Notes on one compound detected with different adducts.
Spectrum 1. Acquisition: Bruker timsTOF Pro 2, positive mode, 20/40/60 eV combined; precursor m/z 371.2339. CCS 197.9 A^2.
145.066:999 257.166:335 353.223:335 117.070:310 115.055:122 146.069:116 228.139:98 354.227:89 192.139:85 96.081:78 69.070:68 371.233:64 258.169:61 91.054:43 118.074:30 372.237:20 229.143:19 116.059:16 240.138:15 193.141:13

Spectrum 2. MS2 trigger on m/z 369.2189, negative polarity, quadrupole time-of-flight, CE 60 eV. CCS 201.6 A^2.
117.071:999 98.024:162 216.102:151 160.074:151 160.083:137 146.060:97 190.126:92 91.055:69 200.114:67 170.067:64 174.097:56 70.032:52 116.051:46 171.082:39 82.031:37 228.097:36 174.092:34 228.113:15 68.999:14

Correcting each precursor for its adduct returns 370.2266 from 371.2339 as [M+H]+; 370.2262 from 369.2189 as [M-H]-.
Q: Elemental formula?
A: C22H30N2O3
Q: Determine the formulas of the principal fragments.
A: from the [M-H]- precursor, 216.102 C13H14NO2-, 160.074 C10H10NO-, 146.060 C9H8NO-, 117.071 C9H9-, 98.024 C4H4NO2-
Q: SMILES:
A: C1CC(O)(CNC(=O)c2cccc3c2CCC3)CCN1C(=O)C(C)(C)C=C
Q: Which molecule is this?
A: N-{[1-(2,2-dimethylbut-3-enoyl)-4-hydroxypiperidin-4-yl]methyl}-2,3-dihydro-1H-indene-4-carboxamide
